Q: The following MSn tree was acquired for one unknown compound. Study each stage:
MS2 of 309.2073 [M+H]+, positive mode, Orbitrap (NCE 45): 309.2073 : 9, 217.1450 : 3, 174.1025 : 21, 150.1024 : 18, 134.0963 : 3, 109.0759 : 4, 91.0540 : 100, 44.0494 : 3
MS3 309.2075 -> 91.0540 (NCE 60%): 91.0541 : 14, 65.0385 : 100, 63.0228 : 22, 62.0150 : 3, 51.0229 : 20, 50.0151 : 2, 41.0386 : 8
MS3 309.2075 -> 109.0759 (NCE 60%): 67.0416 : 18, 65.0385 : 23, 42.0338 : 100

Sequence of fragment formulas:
C19H25N4+ -(C12H18N4)-> C7H7+
C19H25N4+ -(C13H16N2)-> C6H9N2+
Formula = C19H24N4
Smiles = Cc1cc(C)nc(N2CC3CN(Cc4ccccc4)CC3C2)n1
